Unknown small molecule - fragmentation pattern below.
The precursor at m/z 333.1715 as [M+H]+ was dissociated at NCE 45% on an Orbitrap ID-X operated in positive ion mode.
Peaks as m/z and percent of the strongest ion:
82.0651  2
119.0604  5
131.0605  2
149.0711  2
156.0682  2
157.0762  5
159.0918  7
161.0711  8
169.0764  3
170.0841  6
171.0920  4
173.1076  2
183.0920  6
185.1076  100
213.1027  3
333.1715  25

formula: C20H20N4O
smiles: C1(c2nc3ccccc3[nH]2)CCN(c2nc3cc(C)ccc3o2)CC1
